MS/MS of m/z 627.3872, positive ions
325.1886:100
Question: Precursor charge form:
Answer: [2M+Na]+
Question: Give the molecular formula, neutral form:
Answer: C18H26N2O2
Question: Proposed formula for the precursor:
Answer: C36H52N4NaO4+
Question: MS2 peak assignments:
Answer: 325.1886 C18H26N2NaO2+
Question: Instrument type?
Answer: Bruker timsTOF Pro 2
Question: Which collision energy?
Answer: 40 eV
Question: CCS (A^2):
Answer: 252.3
